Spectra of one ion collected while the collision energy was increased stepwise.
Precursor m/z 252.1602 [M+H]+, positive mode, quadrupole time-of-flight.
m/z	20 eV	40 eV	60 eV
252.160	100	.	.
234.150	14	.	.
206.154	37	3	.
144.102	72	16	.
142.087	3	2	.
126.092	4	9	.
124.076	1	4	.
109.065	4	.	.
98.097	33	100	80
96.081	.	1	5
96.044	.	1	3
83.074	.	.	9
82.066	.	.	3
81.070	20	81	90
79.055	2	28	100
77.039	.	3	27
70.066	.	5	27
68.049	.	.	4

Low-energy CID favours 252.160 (C14H22NO3+), whereas high-energy CID favours 79.055 (C6H7+).
- Which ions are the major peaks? 234.150 C14H20NO2+; 206.154 C13H20NO+; 144.102 C7H14NO2+; 98.097 C6H12N+; 81.070 C6H9+; 79.055 C6H7+; 77.039 C6H5+; 70.066 C4H8N+
- Based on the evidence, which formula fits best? C14H21NO3
- Structure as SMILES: CC1(C(=O)O)CCCN(C(=O)C2CC=CCC2)C1
